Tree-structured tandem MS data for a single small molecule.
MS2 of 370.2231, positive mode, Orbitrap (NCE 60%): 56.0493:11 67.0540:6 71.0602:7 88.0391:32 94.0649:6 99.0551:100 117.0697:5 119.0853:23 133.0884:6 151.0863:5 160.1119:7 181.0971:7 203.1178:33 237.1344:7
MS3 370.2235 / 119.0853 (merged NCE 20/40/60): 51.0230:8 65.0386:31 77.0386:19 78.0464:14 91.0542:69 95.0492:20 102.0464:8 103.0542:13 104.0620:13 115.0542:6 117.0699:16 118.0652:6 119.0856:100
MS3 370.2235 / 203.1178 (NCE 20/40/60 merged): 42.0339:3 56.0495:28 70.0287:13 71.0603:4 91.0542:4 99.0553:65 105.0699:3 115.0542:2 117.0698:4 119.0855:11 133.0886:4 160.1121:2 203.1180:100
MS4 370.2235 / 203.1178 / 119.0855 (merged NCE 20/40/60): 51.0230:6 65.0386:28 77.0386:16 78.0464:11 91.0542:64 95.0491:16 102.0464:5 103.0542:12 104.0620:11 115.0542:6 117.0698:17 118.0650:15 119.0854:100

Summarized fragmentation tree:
C20H28N5O2+, minus C11H17N5O2 gives C9H11+
C20H28N5O2+, minus C8H13N3O gives C12H15N2O+, minus C3H4N2O gives C9H11+
1. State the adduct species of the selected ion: [M+H]+
2. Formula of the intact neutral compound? C20H27N5O2
3. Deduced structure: c1cccc2c1CN(CCNC(=O)N1CCCC(c3nc(C)no3)C1)CC2
